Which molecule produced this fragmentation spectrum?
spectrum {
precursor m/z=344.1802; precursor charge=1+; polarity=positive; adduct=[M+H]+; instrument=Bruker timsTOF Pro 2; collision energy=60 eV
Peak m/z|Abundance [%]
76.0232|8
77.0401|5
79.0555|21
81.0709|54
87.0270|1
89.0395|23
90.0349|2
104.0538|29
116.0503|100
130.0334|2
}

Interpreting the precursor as [M+H]+ gives M = 344.1802 - 1.0073, i.e. 343.1729 Da.
43 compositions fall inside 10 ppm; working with C19H25N3OS (+3.2 ppm; RDBE 9).
Subformula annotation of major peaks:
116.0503 C8H6N+, loss of C11H20N2OS
104.0538 C4H10NS+, loss of C15H16N2O
89.0395 C7H5+, loss of C12H21N3OS
81.0709 C6H9+, loss of C13H17N3OS
79.0555 C6H7+, loss of C13H19N3OS
77.0401 C6H5+, loss of C13H21N3OS; phenyl
76.0232 C2H6NS+, loss of C17H20N2O
Fragment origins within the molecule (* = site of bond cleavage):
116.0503 *Cc1ccc(C#N)cc1
104.0538 *N1CCSCC1
89.0395 *Cc1ccc(*)cc1
81.0709 *C1CCC(*)CC1
Answer: C19H25N3OS, N#Cc1ccc(CNC2CCC(C(=O)N3CCSCC3)CC2)cc1
